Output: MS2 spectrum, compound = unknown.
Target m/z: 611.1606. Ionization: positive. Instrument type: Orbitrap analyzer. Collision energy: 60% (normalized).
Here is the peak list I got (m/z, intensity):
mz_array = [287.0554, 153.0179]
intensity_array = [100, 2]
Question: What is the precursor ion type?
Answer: [M+H]+
Question: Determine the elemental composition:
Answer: C27H30O16
Question: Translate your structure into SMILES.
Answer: O=c1cc(-c2ccc(OC3OC(CO)C(O)C(O)C3O)c(OC3OC(CO)C(O)C(O)C3O)c2)oc2cc(O)cc(O)c12
Question: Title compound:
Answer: Luteolin 3',4'-di-O-beta-D-glucopyranoside
